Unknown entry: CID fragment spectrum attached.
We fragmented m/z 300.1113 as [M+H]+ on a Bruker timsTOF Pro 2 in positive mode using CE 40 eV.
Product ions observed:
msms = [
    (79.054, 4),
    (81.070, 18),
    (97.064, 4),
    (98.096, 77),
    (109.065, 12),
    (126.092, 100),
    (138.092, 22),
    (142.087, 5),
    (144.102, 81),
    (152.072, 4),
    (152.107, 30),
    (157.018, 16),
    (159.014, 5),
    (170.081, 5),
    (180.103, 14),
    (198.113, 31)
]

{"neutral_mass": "299.1037", "precursor_ion": "C13H19ClN3O3+", "formula": "C13H18ClN3O3", "smiles": "CC1CCC(C(=O)O)CN1C(=O)CCn1cc(Cl)cn1", "name": "1-[3-(4-chloro-1H-pyrazol-1-yl)propanoyl]-6-methylpiperidine-3-carboxylic acid"}
